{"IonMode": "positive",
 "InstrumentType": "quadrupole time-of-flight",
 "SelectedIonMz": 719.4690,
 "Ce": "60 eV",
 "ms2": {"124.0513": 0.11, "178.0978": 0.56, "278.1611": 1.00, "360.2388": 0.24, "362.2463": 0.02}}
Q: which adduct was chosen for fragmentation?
[2M+H]+
Give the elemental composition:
C19H29N5O2
Give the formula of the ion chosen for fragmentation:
C38H59N10O4+
Any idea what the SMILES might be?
O=C1NCCCN1C1CCN(c2cncc(OC3CCCCC3)n2)CC1
